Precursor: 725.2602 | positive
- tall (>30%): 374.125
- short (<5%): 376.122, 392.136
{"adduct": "[2M+Na]+", "formula": "C17H22ClN3O3", "instrument": "Bruker timsTOF Pro 2", "collision_energy": "20 eV", "ccs": "252.3"}
